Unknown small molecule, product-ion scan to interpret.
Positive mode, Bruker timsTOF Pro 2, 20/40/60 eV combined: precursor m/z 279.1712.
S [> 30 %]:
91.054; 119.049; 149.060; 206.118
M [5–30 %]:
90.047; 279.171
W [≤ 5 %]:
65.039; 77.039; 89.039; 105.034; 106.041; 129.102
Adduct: [M+H]+
Formula: C15H22N2O3
Smiles: CCNC(=O)CN(CC)Cc1cccc(C(=O)OC)c1
